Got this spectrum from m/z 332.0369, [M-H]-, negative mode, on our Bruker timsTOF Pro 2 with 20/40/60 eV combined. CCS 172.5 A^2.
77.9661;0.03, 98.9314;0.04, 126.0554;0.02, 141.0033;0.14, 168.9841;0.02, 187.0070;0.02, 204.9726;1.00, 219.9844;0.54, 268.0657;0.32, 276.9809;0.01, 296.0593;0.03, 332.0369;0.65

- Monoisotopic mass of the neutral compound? 333.0438
- Possible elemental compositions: C8H13F2N3O7S (-0.2 ppm), C10H11N3O10 (-0.8 ppm), C13H16ClNO5S (+1.2 ppm), C13H10F3NO6 (-5.5 ppm), C9H12ClN7O3S (+9.3 ppm); 92 CHNOPSFCl formulas within 10 ppm
- Composition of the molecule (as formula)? C13H16ClNO5S
- Any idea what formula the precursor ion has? C13H15ClNO5S-
- Interpreted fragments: 268.0657 C12H14NO4S-, 219.9844 C7H7ClNO3S-, 204.9726 C7H6ClO3S-
- Can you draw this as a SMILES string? C=C(C)CC(NS(=O)(=O)c1ccc(OC)cc1Cl)C(=O)O
